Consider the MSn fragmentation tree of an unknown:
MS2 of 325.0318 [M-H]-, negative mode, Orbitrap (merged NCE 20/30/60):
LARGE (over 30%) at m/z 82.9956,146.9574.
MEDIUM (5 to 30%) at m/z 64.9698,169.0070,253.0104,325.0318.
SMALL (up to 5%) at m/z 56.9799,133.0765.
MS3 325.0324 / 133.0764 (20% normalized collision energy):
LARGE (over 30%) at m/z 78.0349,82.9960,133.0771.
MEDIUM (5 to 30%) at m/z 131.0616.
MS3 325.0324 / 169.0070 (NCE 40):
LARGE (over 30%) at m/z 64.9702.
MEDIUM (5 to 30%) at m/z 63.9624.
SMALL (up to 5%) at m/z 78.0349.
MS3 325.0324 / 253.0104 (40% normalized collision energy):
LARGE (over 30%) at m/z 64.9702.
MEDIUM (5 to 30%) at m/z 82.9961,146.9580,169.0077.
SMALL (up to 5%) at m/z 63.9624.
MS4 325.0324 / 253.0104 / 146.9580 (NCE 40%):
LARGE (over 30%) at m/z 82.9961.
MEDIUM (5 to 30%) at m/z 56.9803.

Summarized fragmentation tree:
C13H13N2O4S2-, minus C5H4O4S2 gives C8H9N2-
C13H13N2O4S2-, minus C7H8O2S gives C6H5N2O2S-
C13H13N2O4S2-, minus C3H4O2 gives C10H9N2O2S2-, minus C6H6N2 gives C4H3O2S2-
1. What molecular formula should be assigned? C13H14N2O4S2
2. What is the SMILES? S(=O)(=O)(c1ccsc1)N(Cc1cccnc1)C(C)C(=O)O
